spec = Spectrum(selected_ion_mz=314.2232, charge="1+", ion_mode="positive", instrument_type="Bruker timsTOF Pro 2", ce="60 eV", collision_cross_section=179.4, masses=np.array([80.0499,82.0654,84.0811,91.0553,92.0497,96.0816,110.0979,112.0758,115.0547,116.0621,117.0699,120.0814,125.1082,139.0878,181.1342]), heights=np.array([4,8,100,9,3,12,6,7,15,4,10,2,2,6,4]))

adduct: [M+H]+
formula: C19H27N3O
smiles: c1cccc(C2CC2NC(=O)N2CCCC(N3CCCC3)C2)c1
